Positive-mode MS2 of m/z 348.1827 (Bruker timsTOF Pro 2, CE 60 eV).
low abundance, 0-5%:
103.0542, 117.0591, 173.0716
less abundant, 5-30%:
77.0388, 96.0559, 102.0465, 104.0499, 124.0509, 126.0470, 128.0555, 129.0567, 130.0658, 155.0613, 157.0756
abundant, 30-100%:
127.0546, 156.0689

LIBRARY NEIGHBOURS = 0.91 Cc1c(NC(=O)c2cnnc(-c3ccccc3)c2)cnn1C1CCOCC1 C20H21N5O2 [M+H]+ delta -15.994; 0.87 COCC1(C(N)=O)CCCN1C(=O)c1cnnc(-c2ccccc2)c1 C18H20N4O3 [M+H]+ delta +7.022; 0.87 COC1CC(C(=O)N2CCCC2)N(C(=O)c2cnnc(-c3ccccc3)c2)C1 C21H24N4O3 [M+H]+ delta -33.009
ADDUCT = [M+H]+
FORMULA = C20H21N5O
PRECURSOR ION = C20H22N5O+
FRAGMENTS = 173.0716 C10H9N2O+, 156.0689 C10H8N2+, 155.0613 C10H7N2+, 130.0658 C9H8N+, 124.0509 C5H6N3O+, 104.0499 C7H6N+, 96.0559 C4H6N3+, 77.0388 C6H5+
SMILES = Cc1c(NC(=O)c2cnnc(-c3ccccc3)c2)cnn1C1CCCC1
NAME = N-(1-cyclopentyl-5-methyl-1H-pyrazol-4-yl)-6-phenylpyridazine-4-carboxamide
